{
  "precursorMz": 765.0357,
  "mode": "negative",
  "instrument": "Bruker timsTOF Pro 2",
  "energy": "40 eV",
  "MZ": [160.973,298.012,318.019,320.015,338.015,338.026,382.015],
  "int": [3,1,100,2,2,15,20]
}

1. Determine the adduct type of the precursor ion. [2M-H]-
2. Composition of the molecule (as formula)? C12H12F3N3O4S2
3. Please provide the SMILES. Cc1cc(S(=O)(=O)Nc2cc(C)n(CC(F)(F)F)n2)sc1C(=O)O
